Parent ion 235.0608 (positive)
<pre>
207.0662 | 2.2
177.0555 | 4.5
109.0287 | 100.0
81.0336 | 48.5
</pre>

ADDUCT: [M+H]+
FORMULA: C12H10O5
FRAGMENTS: 177.0555 C10H9O3+, 109.0287 C6H5O2+, 81.0336 C5H5O+
NAME: Cirsiumaldehyde
SMILES: c1(COCc2ccc(C=O)o2)ccc(C=O)o1
INSTRUMENT: Orbitrap ID-X
COLLISION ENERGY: NCE 15
